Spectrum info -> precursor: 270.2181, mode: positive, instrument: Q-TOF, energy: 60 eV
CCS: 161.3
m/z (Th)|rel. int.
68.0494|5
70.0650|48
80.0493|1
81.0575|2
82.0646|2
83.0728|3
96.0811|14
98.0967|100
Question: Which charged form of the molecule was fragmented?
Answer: [M+H]+
Question: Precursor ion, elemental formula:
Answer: C14H28N3O2+
Question: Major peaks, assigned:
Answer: 98.0967 C6H12N+; 96.0811 C6H10N+; 70.0650 C4H8N+; 68.0494 C4H6N+
Question: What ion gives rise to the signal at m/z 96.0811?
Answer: C6H10N+
Question: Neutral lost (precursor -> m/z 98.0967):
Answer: C8H16N2O2
Question: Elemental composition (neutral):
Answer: C14H27N3O2
Question: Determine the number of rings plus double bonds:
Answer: 3
Question: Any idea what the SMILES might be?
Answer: CN1CCCC(N2CCN(C(=O)C(C)(C)O)CC2)C1
Question: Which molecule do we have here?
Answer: 2-hydroxy-2-methyl-1-[4-(1-methylpiperidin-3-yl)piperazin-1-yl]propan-1-one
